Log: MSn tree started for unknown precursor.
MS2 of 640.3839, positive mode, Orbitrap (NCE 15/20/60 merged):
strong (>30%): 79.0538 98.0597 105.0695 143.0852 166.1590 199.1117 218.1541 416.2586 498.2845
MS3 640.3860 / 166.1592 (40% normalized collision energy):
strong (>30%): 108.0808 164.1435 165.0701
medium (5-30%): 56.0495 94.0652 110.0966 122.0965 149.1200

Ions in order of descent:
C37H54NO8+, minus C26H34O8 gives C11H20N+
Which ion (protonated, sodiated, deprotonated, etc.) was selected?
[M+H]+
Molecular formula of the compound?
C37H53NO8
Into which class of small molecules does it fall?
Macrolides and analogues / Milbemycins
Structure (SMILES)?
CON=C1CC2(CC3CC(CC=C(C)CC(C)C=CC=C4COC5C(O)C(C)=CC(C(=O)O3)C45O)O2)OC(C(C)=CC(C)C)C1C
What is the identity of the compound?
Moxidectin
